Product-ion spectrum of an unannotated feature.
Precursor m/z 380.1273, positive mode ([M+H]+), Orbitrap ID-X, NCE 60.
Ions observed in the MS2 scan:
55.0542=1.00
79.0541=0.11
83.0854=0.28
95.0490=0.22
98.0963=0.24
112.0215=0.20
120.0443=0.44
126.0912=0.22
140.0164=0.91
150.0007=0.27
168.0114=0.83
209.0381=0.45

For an [M+H]+ ion, the uncharged species has mass 380.1273 - 1.0073 = 379.1200 Da.
Mass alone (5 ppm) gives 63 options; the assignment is C17H21N3O5S, error -0.4 ppm, RDBE 9.
Here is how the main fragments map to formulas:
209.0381 C9H9N2O2S+, loss of C8H13NO3
168.0114 C7H6NO2S+, loss of C10H16N2O3
140.0164 C6H6NOS+, loss of C11H16N2O4
120.0443 C7H6NO+, loss of C10H16N2O4S
55.0542 C4H7+, loss of C13H15N3O5S
The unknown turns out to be METHYL [3-(1-AZEPANYLCARBONYL)-4,4-DIOXIDO-1H-4,1,2-BENZOTHIADIAZIN-1-YL]ACETATE; its formula is C17H21N3O5S and its SMILES is C1(C(=O)N2CCCCCC2)=NN(CC(=O)OC)c2ccccc2S1(=O)=O.
